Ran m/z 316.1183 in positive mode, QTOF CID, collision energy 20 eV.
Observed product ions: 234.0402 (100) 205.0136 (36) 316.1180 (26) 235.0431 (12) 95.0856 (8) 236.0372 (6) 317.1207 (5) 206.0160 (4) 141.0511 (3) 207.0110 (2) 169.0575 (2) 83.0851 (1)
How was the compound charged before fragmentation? [M+H]+. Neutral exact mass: 315.1105. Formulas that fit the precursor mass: C15H19F2NO2S (+1.8 ppm), C10H15ClFN9 (-4.0 ppm), C12H17F4NO4 (+5.2 ppm), C12H21Cl2F2N3 (+9.4 ppm); 47 CHNOPSFCl formulas within 10 ppm. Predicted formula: C15H19F2NO2S. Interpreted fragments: 234.0402 C9H10F2NO2S+, 205.0136 C8H7F2O2S+, 95.0856 C7H11+. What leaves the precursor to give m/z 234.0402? C6H10. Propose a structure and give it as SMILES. CC(F)(F)c1ccc(S(=O)(=O)N2CCC3CCCC32)cc1.
